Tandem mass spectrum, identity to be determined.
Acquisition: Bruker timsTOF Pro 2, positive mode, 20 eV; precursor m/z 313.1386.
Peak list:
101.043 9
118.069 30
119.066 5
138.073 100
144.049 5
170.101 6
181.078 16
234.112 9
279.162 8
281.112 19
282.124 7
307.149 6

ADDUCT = [M+H]+
FORMULA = C15H21FN2O2S
SMILES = CSC1(CNC(=O)NCC(OC)c2ccc(F)cc2)CC1
